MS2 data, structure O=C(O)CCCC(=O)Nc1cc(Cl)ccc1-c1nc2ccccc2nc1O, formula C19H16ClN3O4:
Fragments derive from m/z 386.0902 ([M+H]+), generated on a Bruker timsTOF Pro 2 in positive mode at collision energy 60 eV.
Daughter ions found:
mz	Relative intensity	Annotation
254.0484	61.6	C14H9ClN3+
244.0650	40.0	C13H11ClN3+
236.0823	6.2	C14H10N3O+
220.0886	12.4
219.0798	36.5
209.0955	100.0
191.0616	8.3
182.0836	6.7
154.0055	11.2	C7H5ClNO+
126.0111	9.4	C6H5ClN+
90.0349	6.1	C6H4N+
87.0449	20.0	C4H7O2+
CCS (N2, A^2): 189.9
